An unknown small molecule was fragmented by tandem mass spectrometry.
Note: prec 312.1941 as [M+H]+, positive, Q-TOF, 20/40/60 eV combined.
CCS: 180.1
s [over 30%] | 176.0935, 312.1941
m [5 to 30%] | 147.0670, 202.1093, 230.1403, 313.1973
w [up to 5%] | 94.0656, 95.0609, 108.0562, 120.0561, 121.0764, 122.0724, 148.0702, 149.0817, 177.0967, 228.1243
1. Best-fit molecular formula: C16H21N7
2. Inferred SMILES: Cc1nc(N2CCC(c3cnn(C)c3)CC2)c2cnn(C)c2n1
